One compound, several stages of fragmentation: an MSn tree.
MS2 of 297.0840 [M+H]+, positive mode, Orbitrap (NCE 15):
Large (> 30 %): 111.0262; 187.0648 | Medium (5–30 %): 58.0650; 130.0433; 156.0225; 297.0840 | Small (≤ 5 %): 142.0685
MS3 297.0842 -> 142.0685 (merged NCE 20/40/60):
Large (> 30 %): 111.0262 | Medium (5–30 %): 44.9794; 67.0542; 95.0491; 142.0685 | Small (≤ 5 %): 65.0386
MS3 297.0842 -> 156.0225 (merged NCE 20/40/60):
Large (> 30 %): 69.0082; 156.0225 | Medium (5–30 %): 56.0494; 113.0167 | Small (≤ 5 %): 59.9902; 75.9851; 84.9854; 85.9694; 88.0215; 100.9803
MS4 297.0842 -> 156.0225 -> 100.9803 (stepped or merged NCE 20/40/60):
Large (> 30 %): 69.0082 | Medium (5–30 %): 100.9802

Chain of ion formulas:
C12H17N4OS2+ -(C5H5N3OS)-> C7H12NS+
C12H17N4OS2+ -(C7H11NS)-> C5H6N3OS+ -(C3H5N)-> C2HN2OS+
1. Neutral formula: C12H16N4OS2
2. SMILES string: CCc1nnc(NC(=O)N(C)C(C)c2cccs2)s1
